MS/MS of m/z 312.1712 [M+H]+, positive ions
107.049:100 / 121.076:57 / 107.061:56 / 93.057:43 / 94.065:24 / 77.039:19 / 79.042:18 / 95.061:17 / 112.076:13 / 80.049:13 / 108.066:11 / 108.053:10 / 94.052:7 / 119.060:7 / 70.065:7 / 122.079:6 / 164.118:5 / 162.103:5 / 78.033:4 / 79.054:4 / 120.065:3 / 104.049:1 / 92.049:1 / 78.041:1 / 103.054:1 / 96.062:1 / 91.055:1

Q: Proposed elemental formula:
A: C18H21N3O2
Q: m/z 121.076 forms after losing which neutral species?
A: C11H13NO2
Q: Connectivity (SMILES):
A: O=C(CCc1ccc(O)cc1)N1CCN(c2ccncc2)CC1
Q: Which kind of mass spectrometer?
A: Bruker timsTOF Pro 2
Q: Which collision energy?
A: 60 eV
Q: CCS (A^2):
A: 168.4
